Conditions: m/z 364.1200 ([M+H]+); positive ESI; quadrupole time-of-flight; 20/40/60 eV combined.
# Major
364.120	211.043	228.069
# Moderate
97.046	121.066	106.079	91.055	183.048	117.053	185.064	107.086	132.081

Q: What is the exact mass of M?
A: 363.1116
Q: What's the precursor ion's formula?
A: C16H21F3NO3S+
Q: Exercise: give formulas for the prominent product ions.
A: 228.069 C10H14NO3S+; 211.043 C10H11O3S+; 117.053 C6H7F2+
Q: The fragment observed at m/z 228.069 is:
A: C10H14NO3S+
Q: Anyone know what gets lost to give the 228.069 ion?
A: C6H7F3
Q: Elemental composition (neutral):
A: C16H20F3NO3S
Q: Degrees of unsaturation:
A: 6
Q: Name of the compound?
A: N-(2-cyclopropyl-1,1,1-trifluoropropan-2-yl)-5-methanesulfonyl-2,3-dimethylbenzamide
Q: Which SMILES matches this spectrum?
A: Cc1cc(S(C)(=O)=O)cc(C(=O)NC(C)(C2CC2)C(F)(F)F)c1C
